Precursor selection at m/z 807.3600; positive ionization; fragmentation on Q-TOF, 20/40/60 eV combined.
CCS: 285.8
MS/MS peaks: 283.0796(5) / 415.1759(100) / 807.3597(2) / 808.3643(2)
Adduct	[2M+Na]+
Formula	C22H24N4O3
Fragments	283.0796 C12H12N4NaO3+
Groups	amide, benzene ring
Smiles	c1cc2c(cc1-n1nnc(C(=O)NC(C)(C)c3cccc(C)c3)c1C)OCCO2
